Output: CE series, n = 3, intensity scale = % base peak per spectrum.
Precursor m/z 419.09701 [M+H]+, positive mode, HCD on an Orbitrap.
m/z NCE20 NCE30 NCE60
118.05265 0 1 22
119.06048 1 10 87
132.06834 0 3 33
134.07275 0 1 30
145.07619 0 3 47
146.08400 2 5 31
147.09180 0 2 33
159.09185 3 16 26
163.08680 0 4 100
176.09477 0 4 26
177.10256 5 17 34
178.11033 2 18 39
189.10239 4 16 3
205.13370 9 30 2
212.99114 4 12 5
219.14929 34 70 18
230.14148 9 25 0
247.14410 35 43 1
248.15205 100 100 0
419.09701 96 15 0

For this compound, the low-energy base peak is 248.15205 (C14H20N2O2+) and the high-energy base peak is 163.08680 (C9H11N2O+).
Question: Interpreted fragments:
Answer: 248.15205 C14H20N2O2+; 247.14410 C14H19N2O2+; 230.14148 C14H18N2O+; 219.14929 C13H19N2O+; 212.99114 C9H10BrO+; 205.13370 C12H17N2O+; 189.10239 C11H13N2O+; 178.11033 C10H14N2O+
Question: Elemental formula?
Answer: C20H23BrN2O3
Question: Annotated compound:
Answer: 2-(4-bromophenoxy)-2-methyl-N-(2-morpholin-4-ylphenyl)propanamide
Question: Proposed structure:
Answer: CC(C)(Oc1ccc(Br)cc1)C(=O)Nc1ccccc1N1CCOCC1
